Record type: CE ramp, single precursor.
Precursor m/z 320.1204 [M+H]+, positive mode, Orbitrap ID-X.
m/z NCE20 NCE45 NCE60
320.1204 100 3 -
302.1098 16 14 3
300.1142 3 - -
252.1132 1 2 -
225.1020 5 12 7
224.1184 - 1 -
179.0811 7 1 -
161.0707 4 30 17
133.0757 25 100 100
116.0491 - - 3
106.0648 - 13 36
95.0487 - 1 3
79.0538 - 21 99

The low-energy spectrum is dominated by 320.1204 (C16H16F2N3O2+), the high-energy spectrum by 133.0757 (C8H9N2+).
For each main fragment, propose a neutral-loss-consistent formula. 302.1098 C16H14F2N3O+; 161.0707 C9H9N2O+; 133.0757 C8H9N2+; 79.0538 C6H7+. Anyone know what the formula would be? C16H15F2N3O2. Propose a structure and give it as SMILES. O=C(Nc1cccc(OC(F)F)c1)c1ncnc2c1CCCC2.
